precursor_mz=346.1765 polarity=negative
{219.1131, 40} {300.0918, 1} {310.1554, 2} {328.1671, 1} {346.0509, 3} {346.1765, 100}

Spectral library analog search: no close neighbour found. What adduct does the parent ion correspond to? [M-H]-. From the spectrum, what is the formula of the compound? C18H25N3O4. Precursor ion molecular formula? C18H24N3O4-. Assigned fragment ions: 219.1131 C12H15N2O2-. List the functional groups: amide, alcohol, pyridine, piperidine. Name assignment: 1-[2-(cyclohexyloxy)pyridine-4-carbonyl]-4-hydroxypiperidine-4-carboxamide. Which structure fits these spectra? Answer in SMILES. NC(=O)C1(O)CCN(C(=O)c2ccnc(OC3CCCCC3)c2)CC1. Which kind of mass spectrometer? Orbitrap ID-X. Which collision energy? NCE 20%.
